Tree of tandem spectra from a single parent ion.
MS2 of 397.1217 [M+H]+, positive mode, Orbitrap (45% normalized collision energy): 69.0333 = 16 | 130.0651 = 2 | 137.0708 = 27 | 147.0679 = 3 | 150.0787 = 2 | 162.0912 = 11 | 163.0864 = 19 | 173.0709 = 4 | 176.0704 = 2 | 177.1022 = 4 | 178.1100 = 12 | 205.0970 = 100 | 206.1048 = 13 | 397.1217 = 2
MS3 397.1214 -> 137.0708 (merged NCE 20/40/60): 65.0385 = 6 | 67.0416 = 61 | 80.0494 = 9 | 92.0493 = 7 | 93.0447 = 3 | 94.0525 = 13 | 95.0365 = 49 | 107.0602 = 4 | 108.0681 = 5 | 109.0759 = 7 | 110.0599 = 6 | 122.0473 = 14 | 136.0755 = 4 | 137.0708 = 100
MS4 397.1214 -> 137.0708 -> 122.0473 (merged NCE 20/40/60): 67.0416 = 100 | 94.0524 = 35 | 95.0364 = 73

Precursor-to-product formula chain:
C21H21N2O4S+ -(C14H12O3S)-> C7H9N2O+ -(CH3)-> C6H6N2O+
{"formula": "C21H20N2O4S", "smiles": "COc1cc(NS(=O)(=O)c2ccc3ccccc3c2)ccc1N1CCCC1=O"}
